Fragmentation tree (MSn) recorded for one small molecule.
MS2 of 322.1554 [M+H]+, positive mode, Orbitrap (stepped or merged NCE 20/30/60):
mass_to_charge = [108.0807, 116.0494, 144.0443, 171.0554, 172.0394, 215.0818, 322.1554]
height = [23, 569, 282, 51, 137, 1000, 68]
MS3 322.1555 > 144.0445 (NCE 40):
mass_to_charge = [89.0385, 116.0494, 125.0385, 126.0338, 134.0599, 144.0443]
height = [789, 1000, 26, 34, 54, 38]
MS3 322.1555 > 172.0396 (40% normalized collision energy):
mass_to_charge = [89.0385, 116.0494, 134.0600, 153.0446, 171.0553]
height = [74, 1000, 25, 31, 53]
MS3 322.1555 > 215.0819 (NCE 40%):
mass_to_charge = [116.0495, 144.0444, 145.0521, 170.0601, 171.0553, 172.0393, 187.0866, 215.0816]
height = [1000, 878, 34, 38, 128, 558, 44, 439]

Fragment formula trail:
C19H20N3O2+ -(C10H14N2O)-> C9H6NO+
C19H20N3O2+ -(C9H14N2)-> C10H6NO2+
C19H20N3O2+ -(C7H9N)-> C12H11N2O2+
Which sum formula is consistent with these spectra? C19H19N3O2
SMILES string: CN(CCNC(=O)c1cc(=O)[nH]c2ccccc12)c1ccccc1
